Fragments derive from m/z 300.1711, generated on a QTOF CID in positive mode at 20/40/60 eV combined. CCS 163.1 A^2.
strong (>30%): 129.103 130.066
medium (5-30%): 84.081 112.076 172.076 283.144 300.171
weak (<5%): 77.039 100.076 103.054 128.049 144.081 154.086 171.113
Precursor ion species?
[M+H]+
So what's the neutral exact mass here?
299.1634
What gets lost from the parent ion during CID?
H3N (ammonia) to 283.144
Identify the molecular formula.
C17H21N3O2
What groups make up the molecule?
amide; benzene ring; indole; piperidine
What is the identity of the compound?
1-[3-(1H-indol-3-yl)propanoyl]piperidine-3-carboxamide
Please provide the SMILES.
NC(=O)C1CCCN(C(=O)CCc2c[nH]c3ccccc23)C1
